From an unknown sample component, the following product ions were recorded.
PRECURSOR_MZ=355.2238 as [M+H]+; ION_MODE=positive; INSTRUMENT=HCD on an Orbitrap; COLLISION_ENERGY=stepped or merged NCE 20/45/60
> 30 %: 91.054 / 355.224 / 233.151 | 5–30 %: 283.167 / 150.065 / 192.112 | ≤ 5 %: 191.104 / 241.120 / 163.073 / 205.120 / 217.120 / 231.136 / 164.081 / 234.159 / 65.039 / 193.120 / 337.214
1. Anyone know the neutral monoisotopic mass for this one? 354.2168
2. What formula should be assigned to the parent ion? C19H27N6O+
3. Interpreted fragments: 283.167 C15H19N6+; 241.120 C12H13N6+; 233.151 C11H17N6+; 205.120 C9H13N6+; 191.104 C8H11N6+; 91.054 C7H7+
4. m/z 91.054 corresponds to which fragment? C7H7+
5. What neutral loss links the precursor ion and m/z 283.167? C4H8O
6. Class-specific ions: 91.054 = benzyl/tropylium
7. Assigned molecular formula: C19H26N6O
8. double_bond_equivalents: 10
9. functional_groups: alcohol; aniline nitrogen; benzene ring; imidazole; pyrimidine
10. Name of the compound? Ca2+ channel agonist 1
11. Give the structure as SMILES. CCCn1cnc2c(NCc3ccccc3)nc(NC(CC)CO)nc21
